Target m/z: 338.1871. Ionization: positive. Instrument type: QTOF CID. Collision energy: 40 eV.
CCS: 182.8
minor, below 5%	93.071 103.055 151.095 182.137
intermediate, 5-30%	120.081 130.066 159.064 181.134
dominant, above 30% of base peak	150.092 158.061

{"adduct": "[M+H]+", "neutral_mass": "337.1790", "precursor_ion": "C20H24N3O2+", "formula": "C20H23N3O2", "smiles": "COc1c(C)cnc(CN(C)C(=O)c2c(C)[nH]c3ccccc23)c1C"}
